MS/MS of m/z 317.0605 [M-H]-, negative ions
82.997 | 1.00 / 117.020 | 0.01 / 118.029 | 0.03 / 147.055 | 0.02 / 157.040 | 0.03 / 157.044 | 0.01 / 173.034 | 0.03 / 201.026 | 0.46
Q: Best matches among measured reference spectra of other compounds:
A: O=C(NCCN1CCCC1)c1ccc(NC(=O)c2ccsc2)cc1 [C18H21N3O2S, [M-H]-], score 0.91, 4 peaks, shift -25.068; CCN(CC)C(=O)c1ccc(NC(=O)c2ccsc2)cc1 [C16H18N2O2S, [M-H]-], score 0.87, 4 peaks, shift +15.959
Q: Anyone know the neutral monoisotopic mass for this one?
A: 318.0674
Q: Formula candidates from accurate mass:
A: C15H14N2O4S (+1.1 ppm), C8H17ClFN4O4P (+5.6 ppm), C15H17ClF2OS (+6.6 ppm), C7H19ClN6O2S2 (-6.8 ppm), C14H17F2O2PS (+7.2 ppm); 77 CHNOPSFCl formulas within 10 ppm
Q: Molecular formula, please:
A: C15H14N2O4S
Q: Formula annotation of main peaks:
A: 201.026 C11H7NOS-; 118.029 C7H4NO-; 82.997 C4H3S-
Q: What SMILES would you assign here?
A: COC(=O)CNC(=O)c1ccc(NC(=O)c2ccsc2)cc1
Q: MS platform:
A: Bruker timsTOF Pro 2
Q: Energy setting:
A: 60 eV
Q: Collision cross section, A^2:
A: 181.5
